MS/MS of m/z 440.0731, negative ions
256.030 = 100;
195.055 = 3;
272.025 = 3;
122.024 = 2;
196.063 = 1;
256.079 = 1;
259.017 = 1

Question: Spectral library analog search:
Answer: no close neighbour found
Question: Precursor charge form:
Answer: [M-H]-
Question: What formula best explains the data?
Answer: C21H19N3O4S2
Question: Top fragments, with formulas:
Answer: 256.030 C13H8N2O2S-
Question: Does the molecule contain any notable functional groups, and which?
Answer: aniline nitrogen; sulfonamide; benzene ring
Question: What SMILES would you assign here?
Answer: C1(Nc2ccc(S(=O)(=O)Nc3cc(C)ccc3C)cc2)=NS(=O)(=O)c2ccccc21
Question: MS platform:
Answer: Orbitrap ID-X
Question: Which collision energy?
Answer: 45% (normalized)
